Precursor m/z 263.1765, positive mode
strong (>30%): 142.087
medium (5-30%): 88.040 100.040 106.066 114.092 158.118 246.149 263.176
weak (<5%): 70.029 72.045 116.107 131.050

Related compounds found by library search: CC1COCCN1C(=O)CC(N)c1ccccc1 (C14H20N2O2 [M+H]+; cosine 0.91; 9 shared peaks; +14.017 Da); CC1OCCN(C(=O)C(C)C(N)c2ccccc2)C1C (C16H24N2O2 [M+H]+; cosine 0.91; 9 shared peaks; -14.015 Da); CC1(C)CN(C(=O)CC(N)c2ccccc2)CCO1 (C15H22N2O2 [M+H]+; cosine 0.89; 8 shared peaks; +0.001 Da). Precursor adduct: [M+H]+. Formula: C15H22N2O2. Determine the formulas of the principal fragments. 246.149 C15H20NO2+; 158.118 C8H16NO2+; 142.087 C7H12NO2+; 114.092 C6H12NO+; 106.066 C7H8N+; 100.040 C4H6NO2+; 88.040 C3H6NO2+; 72.045 C3H6NO+. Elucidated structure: c1ccc(C(N)CC(=O)N2CCOCC2CC)cc1. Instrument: Bruker timsTOF Pro 2. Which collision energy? 20 eV.
